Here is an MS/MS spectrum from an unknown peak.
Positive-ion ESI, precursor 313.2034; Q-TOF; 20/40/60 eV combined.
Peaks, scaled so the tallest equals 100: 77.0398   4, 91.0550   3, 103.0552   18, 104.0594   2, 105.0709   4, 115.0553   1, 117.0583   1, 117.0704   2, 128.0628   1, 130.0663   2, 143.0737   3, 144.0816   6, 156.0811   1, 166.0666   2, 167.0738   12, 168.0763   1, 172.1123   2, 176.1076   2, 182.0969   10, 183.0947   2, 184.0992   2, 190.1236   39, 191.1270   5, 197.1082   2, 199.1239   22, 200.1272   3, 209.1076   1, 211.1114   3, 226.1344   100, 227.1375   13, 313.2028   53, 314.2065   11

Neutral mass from [M+H]+: 313.2034 - 1.0073 = 312.1961 Da.
Of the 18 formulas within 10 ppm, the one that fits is C18H24N4O (+3.6 ppm, RDBE 9).
Fragment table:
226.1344 C14H16N3+, loss of morpholine (C4H9NO)
190.1236 C12H16NO+, loss of C6H9N3
144.0816 C10H10N+, loss of C8H15N3O
143.0737 C10H9N+, loss of C8H16N3O
105.0709 C8H9+, loss of C10H16N4O
103.0552 C8H7+, loss of C10H18N4O
77.0398 C6H5+, loss of C12H20N4O; phenyl
Substructures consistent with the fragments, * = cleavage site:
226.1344 *C(CNc1cc(CC)ncn1)c1ccccc1
190.1236 *CC(c1ccccc1)N1CCOCC1
105.0709 *CC(*)c1ccccc1
103.0552 *CC(*)c1ccccc1
Structure: CCc1cc(NCC(c2ccccc2)N2CCOCC2)ncn1 (C18H24N4O).
